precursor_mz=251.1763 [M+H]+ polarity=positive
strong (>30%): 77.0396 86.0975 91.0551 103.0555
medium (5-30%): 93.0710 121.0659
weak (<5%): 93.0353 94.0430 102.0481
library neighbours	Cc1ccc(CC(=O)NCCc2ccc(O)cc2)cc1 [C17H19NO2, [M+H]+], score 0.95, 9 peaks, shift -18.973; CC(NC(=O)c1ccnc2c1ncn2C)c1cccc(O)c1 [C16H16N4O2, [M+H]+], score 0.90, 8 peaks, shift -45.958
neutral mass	250.1681
formula	C14H22N2O2
fragments	121.0659 C8H9O+, 103.0555 C8H7+, 91.0551 C7H7+, 86.0975 C5H12N+, 77.0396 C6H5+
diagnostic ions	91.0551 = benzyl/tropylium, 77.0396 = phenyl
smiles	CCN(CC)CC(=O)NC(C)c1cccc(O)c1
name	2-(diethylamino)-N-[1-(3-hydroxyphenyl)ethyl]acetamide
instrument	Bruker timsTOF Pro 2
collision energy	60 eV
